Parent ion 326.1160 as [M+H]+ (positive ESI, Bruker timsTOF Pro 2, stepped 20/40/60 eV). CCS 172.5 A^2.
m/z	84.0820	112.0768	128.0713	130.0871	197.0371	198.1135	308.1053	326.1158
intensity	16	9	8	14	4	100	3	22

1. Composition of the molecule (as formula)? C16H20ClNO4
2. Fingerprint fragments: 84.0820 = tetrahydropyridinium (piperidine type)
3. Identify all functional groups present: carboxylic acid, amide, benzene ring, piperidine, aryl chloride
4. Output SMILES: O=C(O)C1CCCN(C(=O)CCCOc2ccccc2Cl)C1
